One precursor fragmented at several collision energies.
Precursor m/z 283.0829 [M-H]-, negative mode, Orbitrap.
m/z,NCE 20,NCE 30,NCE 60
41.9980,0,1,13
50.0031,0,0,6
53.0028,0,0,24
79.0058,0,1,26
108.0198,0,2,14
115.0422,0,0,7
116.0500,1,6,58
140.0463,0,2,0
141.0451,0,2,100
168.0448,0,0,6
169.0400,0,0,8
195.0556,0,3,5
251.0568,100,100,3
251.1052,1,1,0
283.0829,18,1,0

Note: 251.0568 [C13H7N4O2-] is the top peak at low CE, replaced by 141.0451 [C9H5N2-] once the energy is high.
- Candidate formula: C14H12N4O3
- Which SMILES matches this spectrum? COC(=O)c1[nH]ncc1NC(=O)c1ccc2cc[nH]c2c1
